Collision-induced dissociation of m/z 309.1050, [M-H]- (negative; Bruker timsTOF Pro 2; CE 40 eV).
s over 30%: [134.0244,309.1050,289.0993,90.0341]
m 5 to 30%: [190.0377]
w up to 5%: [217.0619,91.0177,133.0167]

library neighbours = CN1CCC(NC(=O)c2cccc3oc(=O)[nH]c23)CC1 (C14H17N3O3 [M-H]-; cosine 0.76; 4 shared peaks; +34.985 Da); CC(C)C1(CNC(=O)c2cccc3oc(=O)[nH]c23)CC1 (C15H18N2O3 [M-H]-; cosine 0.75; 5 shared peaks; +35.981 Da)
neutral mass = 310.1129
formula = C15H16F2N2O3
precursor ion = C15H15F2N2O3-
smiles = O=C(NCC1CCC(F)(F)CC1)c1cccc2oc(=O)[nH]c12
